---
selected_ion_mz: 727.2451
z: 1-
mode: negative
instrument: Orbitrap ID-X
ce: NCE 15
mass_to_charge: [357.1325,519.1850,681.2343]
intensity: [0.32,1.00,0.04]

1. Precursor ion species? [M+HCOO]-
2. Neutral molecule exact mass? 682.2473
3. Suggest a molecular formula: C32H42O16
4. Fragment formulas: 519.1850 C26H31O11-
5. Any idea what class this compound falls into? Lignan glycosides
6. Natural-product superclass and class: Shikimates and Phenylpropanoids / Lignans
7. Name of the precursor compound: Pinoresinol diglucoside
8. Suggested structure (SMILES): COc1cc(C2OCC3C(c4ccc(OC5OC(CO)C(O)C(O)C5O)c(OC)c4)OCC23)ccc1OC1OC(CO)C(O)C(O)C1O
9. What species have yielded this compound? Eucommia ulmoides, Sedum sarmentosum, Eleutherococcus senticosus
